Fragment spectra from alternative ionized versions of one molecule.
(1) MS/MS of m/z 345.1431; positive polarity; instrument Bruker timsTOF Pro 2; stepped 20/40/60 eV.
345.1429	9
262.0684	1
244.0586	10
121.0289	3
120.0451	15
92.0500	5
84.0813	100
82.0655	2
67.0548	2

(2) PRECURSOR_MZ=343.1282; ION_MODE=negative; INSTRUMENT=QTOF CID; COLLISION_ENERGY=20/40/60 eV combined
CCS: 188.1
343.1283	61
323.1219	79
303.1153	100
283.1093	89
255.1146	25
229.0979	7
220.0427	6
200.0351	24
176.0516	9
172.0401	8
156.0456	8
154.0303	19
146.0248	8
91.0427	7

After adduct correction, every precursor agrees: 344.1358 from 345.1431 as [M+H]+, 344.1355 from 343.1282 as [M-H]-.
formula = C16H19F3N2O3
fragments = from the [M+H]+ precursor, 244.0586 C11H9F3NO2+; 92.0500 C6H6N+; 84.0813 C5H10N+
smiles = O=C(CCC(F)(F)F)Nc1ccc(C(=O)OC2CCNCC2)cc1
